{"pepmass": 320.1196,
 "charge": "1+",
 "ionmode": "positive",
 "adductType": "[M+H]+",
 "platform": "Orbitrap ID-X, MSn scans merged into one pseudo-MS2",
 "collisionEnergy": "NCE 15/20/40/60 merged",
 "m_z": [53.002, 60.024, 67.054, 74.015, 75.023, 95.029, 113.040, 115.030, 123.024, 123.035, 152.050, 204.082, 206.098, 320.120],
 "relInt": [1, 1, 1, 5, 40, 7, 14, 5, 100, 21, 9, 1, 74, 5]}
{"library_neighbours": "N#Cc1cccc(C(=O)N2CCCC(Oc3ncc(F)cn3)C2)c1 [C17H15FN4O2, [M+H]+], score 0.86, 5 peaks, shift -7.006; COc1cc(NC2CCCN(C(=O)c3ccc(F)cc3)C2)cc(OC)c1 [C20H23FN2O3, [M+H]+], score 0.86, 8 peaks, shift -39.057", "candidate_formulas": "C11H18FN5O3S (+2.8 ppm), C16H15F2N3O2 (-2.9 ppm), C7H17F3N7O2P (-3.2 ppm), C8H23Cl2N7S (+3.3 ppm), C11H21N5O2S2 (-4.2 ppm); 28 CHNOPSFCl formulas within 5 ppm", "formula": "C16H15F2N3O2", "fragments": "206.098 C12H13FNO+; 152.050 C8H7FNO+; 123.035 C6H4FN2+; 123.024 C7H4FO+; 115.030 C4H4FN2O+; 95.029 C6H4F+; 75.023 C6H3+", "smiles": "O=C(c1ccccc1F)N1CCC(Oc2ncc(F)cn2)CC1"}
